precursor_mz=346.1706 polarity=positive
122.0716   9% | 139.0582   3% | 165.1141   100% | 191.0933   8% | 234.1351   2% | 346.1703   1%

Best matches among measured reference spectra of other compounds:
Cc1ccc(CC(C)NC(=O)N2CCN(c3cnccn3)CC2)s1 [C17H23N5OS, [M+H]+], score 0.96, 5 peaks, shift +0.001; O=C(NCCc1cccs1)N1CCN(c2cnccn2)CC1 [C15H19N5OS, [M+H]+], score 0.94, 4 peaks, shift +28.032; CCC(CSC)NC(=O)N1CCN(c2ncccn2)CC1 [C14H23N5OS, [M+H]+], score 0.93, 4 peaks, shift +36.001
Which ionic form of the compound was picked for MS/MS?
[M+H]+
Monoisotopic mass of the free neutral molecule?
345.1623
Empirical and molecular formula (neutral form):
C17H23N5OS
Which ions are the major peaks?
191.0933 C9H11N4O+, 165.1141 C8H13N4+, 139.0582 C8H11S+, 122.0716 C6H8N3+
Annotated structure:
Cc1ccc(CC(C)NC(=O)N2CCN(c3ncccn3)CC2)s1
Which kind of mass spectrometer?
Bruker timsTOF Pro 2
Which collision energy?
20 eV
Collision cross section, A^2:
175.8
